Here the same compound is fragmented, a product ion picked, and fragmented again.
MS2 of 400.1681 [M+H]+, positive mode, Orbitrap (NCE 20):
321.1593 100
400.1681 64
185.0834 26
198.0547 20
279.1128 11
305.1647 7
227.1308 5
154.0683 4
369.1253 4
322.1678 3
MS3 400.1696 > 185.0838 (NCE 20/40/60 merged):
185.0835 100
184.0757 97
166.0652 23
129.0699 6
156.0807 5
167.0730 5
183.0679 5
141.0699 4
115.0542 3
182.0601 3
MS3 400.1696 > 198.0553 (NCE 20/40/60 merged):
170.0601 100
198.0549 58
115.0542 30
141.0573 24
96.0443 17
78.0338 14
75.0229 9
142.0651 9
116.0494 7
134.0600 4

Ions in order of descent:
C21H26N3O3S+ -(C9H15N2O2S)-> C12H11NO+
C21H26N3O3S+ -(C9H18N2OS)-> C12H8NO2+
Q: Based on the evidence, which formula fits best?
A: C21H25N3O3S
Q: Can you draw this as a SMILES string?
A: CN=S1(=O)CCCC2(CCCN2C(=O)c2cccc(Oc3ccccn3)c2)C1
Q: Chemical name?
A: 7-(methylimino)-1-[3-(pyridin-2-yloxy)benzoyl]-7lambda6-thia-1-azaspiro[4.5]decan-7-one
